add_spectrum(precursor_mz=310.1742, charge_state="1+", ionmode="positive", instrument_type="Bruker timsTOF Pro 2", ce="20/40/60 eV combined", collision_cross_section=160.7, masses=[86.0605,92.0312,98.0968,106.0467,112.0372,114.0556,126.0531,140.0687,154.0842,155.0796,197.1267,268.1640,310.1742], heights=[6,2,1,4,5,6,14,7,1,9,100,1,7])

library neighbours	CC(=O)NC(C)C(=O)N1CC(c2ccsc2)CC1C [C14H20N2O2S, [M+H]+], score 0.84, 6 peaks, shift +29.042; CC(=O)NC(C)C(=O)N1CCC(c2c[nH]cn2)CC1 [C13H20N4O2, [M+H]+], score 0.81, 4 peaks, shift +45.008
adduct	[M+H]+
neutral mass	309.1664
candidate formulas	C13H22F3N3O2 (+1.7 ppm), C9H24N7O3P (-2.9 ppm), C11H27N5OS2 (+3.9 ppm); 19 CHNOPSFCl formulas within 10 ppm
formula	C13H22F3N3O2
fragments	197.1267 C8H16F3N2+, 155.0796 C5H10F3N2+, 126.0531 C4H7F3N+
smiles	CC(=O)NC(C)C(=O)N1CCN(CC(F)(F)F)CC(C)C1
